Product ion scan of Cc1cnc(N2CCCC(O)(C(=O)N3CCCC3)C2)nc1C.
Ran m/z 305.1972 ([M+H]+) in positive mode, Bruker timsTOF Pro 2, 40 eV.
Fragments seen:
intense, >30%: [206.129 [C11H16N3O+], 136.087 [C7H10N3+]]
moderate, 5-30%: [216.114 [C12H14N3O+], 188.119 [C11H14N3+], 98.061 [C5H8NO+], 150.103 [C8H12N3+]]
faint, <5%: [178.098 [C9H12N3O+], 176.119 [C10H14N3+]]
